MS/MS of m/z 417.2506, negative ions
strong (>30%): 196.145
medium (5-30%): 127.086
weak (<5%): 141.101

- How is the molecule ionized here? [M+HCOO]-
- Exact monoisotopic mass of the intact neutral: 372.2525
- Best-fit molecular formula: C21H32N4O2
- Peak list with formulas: 196.145 C10H18N3O-; 127.086 C6H11N2O-
- Substructures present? amide, tertiary amine, urea, benzene ring, piperazine, pyrrolidine
- Predicted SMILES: C(=O)(NCCc1c(C)cccc1C)N1CCN(C(=O)C2CCCN2C)CC1
- MS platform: Bruker timsTOF Pro 2
- Energy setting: 40 eV
- CCS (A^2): 212.3
